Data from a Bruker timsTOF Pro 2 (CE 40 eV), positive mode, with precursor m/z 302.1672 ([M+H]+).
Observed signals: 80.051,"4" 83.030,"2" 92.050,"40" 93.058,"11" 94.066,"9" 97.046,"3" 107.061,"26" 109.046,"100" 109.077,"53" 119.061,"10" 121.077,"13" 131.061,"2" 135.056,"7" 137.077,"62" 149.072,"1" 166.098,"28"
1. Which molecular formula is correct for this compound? C17H20FN3O
2. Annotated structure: CC(C)(NCC(=O)NCc1cccnc1)c1cccc(F)c1
3. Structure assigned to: 2-{[2-(3-fluorophenyl)propan-2-yl]amino}-N-[(pyridin-3-yl)methyl]acetamide
